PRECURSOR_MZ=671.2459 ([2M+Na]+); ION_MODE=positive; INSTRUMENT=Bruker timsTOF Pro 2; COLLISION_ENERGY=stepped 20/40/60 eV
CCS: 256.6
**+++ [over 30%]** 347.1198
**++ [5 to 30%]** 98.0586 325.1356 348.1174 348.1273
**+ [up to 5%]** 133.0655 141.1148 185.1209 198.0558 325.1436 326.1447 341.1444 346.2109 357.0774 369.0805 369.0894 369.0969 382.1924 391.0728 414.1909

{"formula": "C16H18F2N2O3", "precursor_ion": "C32H36F4N4NaO6+", "fragments": "98.0586 C3H9NNaO+", "groups": "amide, lactam, benzene ring, morpholine, aryl fluoride", "smiles": "CN1C(=O)CCC1C(=O)N1CCOC(c2ccc(F)c(F)c2)C1", "name": "(5R)-5-[2-(3,4-difluorophenyl)morpholine-4-carbonyl]-1-methylpyrrolidin-2-one"}
